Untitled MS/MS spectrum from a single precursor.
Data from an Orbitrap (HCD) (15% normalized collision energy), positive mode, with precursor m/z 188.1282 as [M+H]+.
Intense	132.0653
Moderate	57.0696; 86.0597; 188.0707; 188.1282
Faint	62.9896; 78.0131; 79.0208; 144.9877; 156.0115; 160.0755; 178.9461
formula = C9H17NO3
smiles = CC(C)(C)OC1CNC(C(=O)O)C1
name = H-Hyp(tBu)-OH
